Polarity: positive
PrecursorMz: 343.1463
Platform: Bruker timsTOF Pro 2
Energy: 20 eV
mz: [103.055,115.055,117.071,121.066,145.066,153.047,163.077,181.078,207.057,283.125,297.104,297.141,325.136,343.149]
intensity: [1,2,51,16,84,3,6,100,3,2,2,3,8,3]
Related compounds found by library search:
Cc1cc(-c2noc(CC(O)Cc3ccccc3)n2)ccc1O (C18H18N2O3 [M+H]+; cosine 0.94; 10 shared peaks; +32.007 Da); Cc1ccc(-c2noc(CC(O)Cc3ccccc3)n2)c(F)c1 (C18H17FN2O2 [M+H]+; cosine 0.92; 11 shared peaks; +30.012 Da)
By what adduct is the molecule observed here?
[M+H]+
Formulas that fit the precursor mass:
C19H19FN2O3 (+3.1 ppm), C11H20F6N2O3 (+3.5 ppm), C13H21F3N2O5 (-3.6 ppm), C15H18N8S (+4.4 ppm), C12H24F2N4OS2 (+9.0 ppm); 64 CHNOPSFCl formulas within 10 ppm
Give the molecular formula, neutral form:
C19H19FN2O3
Major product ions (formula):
325.136 C19H18FN2O2+; 181.078 C9H10FN2O+; 153.047 C7H6FN2O+
Which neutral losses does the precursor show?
H2O (water) to 325.136
Compound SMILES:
CCOc1ccc(-c2noc(CC(O)Cc3ccccc3)n2)cc1F
State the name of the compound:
1-[3-(4-ethoxy-3-fluorophenyl)-1,2,4-oxadiazol-5-yl]-3-phenylpropan-2-ol
